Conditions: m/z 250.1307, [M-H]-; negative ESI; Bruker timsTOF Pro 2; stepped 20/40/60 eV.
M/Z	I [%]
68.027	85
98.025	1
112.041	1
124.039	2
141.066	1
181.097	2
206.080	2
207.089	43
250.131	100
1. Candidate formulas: C11H17N5O2 (-1.0 ppm), C9H16F3N5 (+8.7 ppm), C11H22FNO2S (+9.7 ppm); 9 CHNOPSFCl formulas within 10 ppm
2. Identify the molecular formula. C11H17N5O2
3. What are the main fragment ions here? 207.089 C9H11N4O2-, 68.027 C2H2N3-
4. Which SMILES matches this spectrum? CN1CC(C(=O)NCCCn2cncn2)CC1=O
